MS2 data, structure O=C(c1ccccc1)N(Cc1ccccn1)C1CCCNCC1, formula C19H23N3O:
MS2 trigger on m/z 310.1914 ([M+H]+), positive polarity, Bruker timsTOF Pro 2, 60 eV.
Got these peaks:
69.0707:4[C5H9+] 77.0393:100[C6H5+] 81.0706:6[C6H9+] 92.0506:11[C6H6N+] 98.0972:85[C6H12N+] 105.0341:73[C7H5O+]
Collision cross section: 174.1
